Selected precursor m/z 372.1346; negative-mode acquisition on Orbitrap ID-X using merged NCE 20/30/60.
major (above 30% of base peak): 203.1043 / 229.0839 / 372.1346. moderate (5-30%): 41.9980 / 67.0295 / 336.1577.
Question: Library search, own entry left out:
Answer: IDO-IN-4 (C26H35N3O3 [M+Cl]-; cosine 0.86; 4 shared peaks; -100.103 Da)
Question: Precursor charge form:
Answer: [M+Cl]-
Question: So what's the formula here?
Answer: C17H19N7O
Question: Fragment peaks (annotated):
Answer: 336.1577 C17H18N7O-, 229.0839 C10H9N6O-, 203.1043 C9H11N6-
Question: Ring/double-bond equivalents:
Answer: 12
Question: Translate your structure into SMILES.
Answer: C(CNC(=O)Nc1ccc(C)cc1)Nc1ccc(-n2cccn2)nn1
